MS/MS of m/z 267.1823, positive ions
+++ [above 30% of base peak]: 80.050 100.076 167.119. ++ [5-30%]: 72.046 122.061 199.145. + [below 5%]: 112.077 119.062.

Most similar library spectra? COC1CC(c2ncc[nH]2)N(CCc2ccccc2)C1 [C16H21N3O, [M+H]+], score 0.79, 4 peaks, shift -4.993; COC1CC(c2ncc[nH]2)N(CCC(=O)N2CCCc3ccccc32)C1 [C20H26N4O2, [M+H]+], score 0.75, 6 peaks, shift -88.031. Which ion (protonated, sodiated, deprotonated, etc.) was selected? [M+H]+. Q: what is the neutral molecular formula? C13H22N4O2. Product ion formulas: 167.119 C9H15N2O+; 122.061 C7H8NO+; 100.076 C5H10NO+; 80.050 C5H6N+; 72.046 C3H6NO+. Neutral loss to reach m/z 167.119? C4H8N2O. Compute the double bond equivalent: 5. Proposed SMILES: COC1CC(c2ncc[nH]2)N(CCC(=O)N(C)C)C1. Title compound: 3-[(4R)-2-(1H-imidazol-2-yl)-4-methoxypyrrolidin-1-yl]-N,N-dimethylpropanamide. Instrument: Bruker timsTOF Pro 2. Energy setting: 40 eV. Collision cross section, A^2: 160.4.
